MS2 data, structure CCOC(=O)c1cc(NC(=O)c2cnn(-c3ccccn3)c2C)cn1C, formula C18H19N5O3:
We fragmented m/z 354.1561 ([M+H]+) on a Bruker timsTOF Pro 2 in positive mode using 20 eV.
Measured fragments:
>30%	186.0668, 308.1148, 354.1566
5-30%	160.0874
<5%	336.1457
Ion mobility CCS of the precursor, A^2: 192.2
